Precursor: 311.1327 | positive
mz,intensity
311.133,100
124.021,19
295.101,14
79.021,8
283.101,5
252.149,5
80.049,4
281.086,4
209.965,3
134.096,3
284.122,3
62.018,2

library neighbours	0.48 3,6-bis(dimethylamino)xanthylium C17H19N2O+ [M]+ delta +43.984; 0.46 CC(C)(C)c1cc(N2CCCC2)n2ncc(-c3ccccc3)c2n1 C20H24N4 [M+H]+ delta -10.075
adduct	[M+H]+
neutral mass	310.1252
formula	C17H18N4S
neutral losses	C2H4 (ethylene) to 283.101
smiles	CCc1nc(Nc2nc3ccccc3s2)nc2c1CCCC2
instrument	Orbitrap ID-X
collision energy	merged NCE 20/60
